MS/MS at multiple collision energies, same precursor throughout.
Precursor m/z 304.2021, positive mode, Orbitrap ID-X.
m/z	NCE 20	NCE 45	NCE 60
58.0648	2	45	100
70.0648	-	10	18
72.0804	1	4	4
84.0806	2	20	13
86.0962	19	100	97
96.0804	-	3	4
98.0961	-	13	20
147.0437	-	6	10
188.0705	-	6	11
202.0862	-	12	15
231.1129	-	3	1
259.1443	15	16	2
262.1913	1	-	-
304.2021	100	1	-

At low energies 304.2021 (C17H26N3O2+) dominates the spectrum; 58.0648 (C3H8N+) does so at high energies.
Question: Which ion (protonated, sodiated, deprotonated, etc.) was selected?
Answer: [M+H]+
Question: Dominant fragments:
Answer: 259.1443 C15H19N2O2+, 202.0862 C12H12NO2+, 188.0705 C11H10NO2+, 98.0961 C6H12N+, 86.0962 C5H12N+, 84.0806 C5H10N+, 70.0648 C4H8N+, 58.0648 C3H8N+
Question: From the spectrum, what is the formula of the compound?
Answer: C17H25N3O2
Question: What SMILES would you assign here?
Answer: CN(C)CCCNCCCNc1cc(=O)oc2ccccc12
Question: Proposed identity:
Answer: 4-[(3-{[3-(dimethylamino)propyl]amino}propyl)amino]-2H-chromen-2-one
